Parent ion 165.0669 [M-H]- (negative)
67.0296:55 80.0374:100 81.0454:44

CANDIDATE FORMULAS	C8H10N2O2 (-0.3 ppm)
FORMULA	C8H10N2O2
FRAGMENTS	81.0454 C4H5N2-, 80.0374 C4H4N2-, 67.0296 C3H3N2-
SMILES	O=C(O)C1CCn2cncc2C1
INSTRUMENT	Orbitrap ID-X
COLLISION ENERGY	NCE 60
